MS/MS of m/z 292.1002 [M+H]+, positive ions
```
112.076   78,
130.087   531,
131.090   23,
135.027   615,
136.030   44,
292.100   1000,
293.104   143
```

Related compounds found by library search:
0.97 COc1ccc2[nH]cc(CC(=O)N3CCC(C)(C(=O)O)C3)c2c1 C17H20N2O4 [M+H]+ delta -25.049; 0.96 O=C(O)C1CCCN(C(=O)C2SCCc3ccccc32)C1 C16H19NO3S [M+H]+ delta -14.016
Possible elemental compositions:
C15H17NO3S (0.0 ppm), C8H14FN7O2S (+5.3 ppm), C9H19F2NO5S (-7.8 ppm); 32 CHNOPSFCl formulas within 10 ppm
Predicted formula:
C15H17NO3S
SMILES:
O=C(O)C1CCN(C(=O)C2CSc3ccccc32)CC1
Which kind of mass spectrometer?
Bruker timsTOF Pro 2
CE:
20 eV
CCS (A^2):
163.9
